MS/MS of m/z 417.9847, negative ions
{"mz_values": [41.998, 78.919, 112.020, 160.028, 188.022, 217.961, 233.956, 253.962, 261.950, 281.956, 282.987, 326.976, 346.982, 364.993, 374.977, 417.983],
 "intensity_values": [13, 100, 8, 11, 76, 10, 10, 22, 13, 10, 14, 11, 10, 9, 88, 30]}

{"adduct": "[M-H]-", "neutral_mass": "418.9917", "formula": "C17H11BrFN3O4", "precursor_ion": "C17H10BrFN3O4-", "diagnostic_ions": "78.919 = bromide, 41.998 = cyanate", "smiles": "O=C1CC2(C(=O)N1)C(=O)N(Cc1ccc(Br)cc1F)C(=O)c1cccn12", "name": "Ranirestat", "instrument": "Orbitrap ID-X", "collision_energy": "stepped or merged NCE 20/30/60"}
